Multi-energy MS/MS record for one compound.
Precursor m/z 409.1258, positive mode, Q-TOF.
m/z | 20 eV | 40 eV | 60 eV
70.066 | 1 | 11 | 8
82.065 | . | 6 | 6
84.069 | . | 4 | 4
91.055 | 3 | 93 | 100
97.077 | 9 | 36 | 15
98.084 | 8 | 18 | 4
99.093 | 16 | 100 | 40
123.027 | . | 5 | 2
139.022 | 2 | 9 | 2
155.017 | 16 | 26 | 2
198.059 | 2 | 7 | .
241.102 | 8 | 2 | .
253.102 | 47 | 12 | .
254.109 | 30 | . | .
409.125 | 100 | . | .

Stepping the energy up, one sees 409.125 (C19H25N2O4S2+) lose its lead to 91.055 (C7H7+).
Which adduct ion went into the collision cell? [M+H]+. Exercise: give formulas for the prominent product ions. 254.109 C12H18N2O2S+; 253.102 C12H17N2O2S+; 155.017 C7H7O2S+; 99.093 C5H11N2+; 98.084 C5H10N2+; 97.077 C5H9N2+; 91.055 C7H7+; 70.066 C4H8N+. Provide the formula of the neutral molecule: C19H24N2O4S2. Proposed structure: Cc1ccc(S(=O)(=O)N2CCN(S(=O)(=O)c3ccc(C)cc3)C(C)C2)cc1.
